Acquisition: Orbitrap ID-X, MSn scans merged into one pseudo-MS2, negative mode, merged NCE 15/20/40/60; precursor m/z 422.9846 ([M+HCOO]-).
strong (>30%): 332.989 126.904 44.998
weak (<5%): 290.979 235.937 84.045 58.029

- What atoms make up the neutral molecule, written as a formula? C12H12FIN2O3
- Structural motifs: amide, carbamate, benzene ring, aryl fluoride
- Give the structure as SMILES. CC(=O)NCC1CN(c2ccc(I)c(F)c2)C(=O)O1
